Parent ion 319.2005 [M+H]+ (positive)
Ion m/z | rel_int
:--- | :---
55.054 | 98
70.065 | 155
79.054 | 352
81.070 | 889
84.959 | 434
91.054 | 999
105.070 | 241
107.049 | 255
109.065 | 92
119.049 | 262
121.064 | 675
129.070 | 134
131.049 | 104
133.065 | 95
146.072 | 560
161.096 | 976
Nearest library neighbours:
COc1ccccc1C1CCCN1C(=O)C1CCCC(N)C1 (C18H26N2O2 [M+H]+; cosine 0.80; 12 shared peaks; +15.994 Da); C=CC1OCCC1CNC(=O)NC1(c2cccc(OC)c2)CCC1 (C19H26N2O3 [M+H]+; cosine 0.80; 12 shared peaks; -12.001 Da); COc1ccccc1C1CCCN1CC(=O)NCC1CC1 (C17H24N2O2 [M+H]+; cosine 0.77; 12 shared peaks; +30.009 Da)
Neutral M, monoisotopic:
318.1943
Best-fit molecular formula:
C18H26N2O3
Top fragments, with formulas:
161.096 C11H13O+, 146.072 C10H10O+, 121.064 C8H9O+, 119.049 C8H7O+, 107.049 C7H7O+, 91.054 C7H7+, 81.070 C6H9+, 79.054 C6H7+
Substructure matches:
alcohol, methoxy, urea, benzene ring, pyrrolidine
What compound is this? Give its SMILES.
COc1ccccc1C1CCN(C(=O)NC2CCC(O)CC2)C1
Instrument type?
Orbitrap ID-X
CE:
NCE 60
